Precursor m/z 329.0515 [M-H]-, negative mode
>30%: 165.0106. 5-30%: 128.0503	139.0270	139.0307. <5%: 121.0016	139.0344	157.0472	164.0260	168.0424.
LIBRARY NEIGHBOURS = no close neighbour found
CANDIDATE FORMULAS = C14H13ClF2N2O3 (+1.5 ppm), C11H14ClF3N2O4 (-1.9 ppm), C8H16FN4O5PS (+7.5 ppm); 96 CHNOPSFCl formulas within 10 ppm
FORMULA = C14H13ClF2N2O3
FRAGMENTS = 165.0106 C7H2FN2O2-; 128.0503 C9H6N-
SMILES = c1(Cl)c(C)cccc1CC(=O)Nc1c(OC(F)F)noc1C
INSTRUMENT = Bruker timsTOF Pro 2
COLLISION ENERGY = 60 eV
CCS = 169.0
